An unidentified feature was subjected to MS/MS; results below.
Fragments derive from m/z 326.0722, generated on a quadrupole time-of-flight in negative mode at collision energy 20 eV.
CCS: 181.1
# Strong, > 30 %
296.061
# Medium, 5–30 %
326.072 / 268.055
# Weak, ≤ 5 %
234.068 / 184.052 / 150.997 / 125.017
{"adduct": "[M-H]-", "formula": "C15H13N5O2S", "groups": "amide; benzene ring; thiazole", "smiles": "O=C(Nc1nc2c(s1)COCC2)c1ccc(-n2ccnn2)cc1"}
